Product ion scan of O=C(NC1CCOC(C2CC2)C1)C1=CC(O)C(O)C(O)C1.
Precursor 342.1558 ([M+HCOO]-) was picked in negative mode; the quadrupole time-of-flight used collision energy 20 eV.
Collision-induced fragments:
-----
111.0450  18 = C6H7O2-
250.1445  19 = C14H20NO3-
260.1303  13
278.1401  59 = C15H20NO4-
296.1471  100 = C15H22NO5-
342.1532  11
-----
Collision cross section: 182.1
